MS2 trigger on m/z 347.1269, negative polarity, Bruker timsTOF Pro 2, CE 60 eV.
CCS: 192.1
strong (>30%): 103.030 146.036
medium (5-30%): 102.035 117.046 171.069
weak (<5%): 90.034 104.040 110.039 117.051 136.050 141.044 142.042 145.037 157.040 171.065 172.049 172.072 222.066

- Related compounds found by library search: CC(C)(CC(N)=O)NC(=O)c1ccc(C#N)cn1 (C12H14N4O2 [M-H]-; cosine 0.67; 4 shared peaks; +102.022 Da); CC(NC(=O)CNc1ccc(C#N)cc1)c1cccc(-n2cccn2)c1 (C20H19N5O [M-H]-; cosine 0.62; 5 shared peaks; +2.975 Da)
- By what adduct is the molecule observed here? [M-H]-
- What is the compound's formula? C18H16N6O2
- Fragmentation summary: 171.069 C9H7N4-; 146.036 C7H4N3O-; 117.046 C7H5N2-; 102.035 C7H4N-
- Substructure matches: amide; aniline nitrogen; nitrile; benzene ring; pyridine
- Give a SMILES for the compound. c1(CCNC(=O)CNc2ccc(C#N)cc2)noc(-c2ccccn2)n1
